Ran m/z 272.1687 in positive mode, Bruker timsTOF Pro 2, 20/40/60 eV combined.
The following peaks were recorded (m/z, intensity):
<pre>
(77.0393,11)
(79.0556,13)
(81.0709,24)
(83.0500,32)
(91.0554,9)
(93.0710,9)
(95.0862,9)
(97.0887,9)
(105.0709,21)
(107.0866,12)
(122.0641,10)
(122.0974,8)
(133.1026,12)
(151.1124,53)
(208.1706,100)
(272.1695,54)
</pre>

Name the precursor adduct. [M+H]+. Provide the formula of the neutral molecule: C14H25NO2S. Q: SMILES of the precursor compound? C1CCC2(C1)C(NCC(C)S(C)=O)C1CCOC12. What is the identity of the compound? N-(2-methanesulfinylpropyl)-4-oxaspiro[bicyclo[3.2.0]heptane-6,1'-cyclopentan]-7-amine.
